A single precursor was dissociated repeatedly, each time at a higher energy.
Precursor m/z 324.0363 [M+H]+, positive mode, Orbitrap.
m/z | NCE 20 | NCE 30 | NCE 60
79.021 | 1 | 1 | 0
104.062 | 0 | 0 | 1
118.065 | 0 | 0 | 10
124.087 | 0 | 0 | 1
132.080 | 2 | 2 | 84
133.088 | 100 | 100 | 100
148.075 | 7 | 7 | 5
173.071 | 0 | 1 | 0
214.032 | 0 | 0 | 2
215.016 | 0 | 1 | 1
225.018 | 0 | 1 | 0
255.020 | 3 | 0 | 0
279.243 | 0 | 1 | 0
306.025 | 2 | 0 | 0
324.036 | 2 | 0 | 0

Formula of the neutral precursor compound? C14H13NO4S2. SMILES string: O=C(O)c1sccc1S(=O)(=O)N1CCCc2ccccc21.
